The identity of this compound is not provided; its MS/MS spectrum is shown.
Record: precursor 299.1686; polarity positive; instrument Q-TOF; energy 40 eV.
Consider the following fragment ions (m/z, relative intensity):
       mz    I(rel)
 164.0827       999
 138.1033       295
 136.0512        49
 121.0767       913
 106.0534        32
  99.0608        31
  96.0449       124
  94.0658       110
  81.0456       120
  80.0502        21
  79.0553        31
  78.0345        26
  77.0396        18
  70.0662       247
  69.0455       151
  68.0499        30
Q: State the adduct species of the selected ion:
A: [M+H]+
Q: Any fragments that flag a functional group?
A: 70.0662 = pyrrolinium (proline/pyrrolidine immonium)
Q: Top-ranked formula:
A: C14H20F2N4O
Q: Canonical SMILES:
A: O=C(NCC1CCCC1(F)F)N1CCC(n2cccn2)C1
